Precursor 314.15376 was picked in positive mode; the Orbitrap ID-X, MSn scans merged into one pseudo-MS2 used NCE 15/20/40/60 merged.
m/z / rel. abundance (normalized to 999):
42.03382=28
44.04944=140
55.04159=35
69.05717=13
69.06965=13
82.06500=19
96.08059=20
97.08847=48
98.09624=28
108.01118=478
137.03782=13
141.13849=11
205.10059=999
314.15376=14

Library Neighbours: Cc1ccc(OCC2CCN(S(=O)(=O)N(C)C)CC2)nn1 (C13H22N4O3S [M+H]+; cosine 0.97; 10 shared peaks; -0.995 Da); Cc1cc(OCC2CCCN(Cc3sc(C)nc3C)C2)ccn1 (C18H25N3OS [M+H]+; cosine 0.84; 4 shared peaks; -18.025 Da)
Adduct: [M+H]+
Candidate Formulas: C14H23N3O3S (+1.5 ppm), C12H28NO4PS (-3.8 ppm), C8H24N7O2PS (+4.8 ppm); 19 CHNOPSFCl formulas within 5 ppm
Formula: C14H23N3O3S
Fragments: 205.10059 C8H17N2O2S+; 108.01118 C2H6NO2S+; 97.08847 C6H11N+; 55.04159 C3H5N+; 44.04944 C2H6N+
Smiles: Cc1cccnc1OCC1CCN(S(=O)(=O)N(C)C)CC1
